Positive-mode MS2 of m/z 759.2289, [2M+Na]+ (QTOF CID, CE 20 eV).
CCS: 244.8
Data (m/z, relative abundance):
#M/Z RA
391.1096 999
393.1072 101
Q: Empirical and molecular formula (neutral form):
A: C20H20N2O3S
Q: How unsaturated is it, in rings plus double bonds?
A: 12
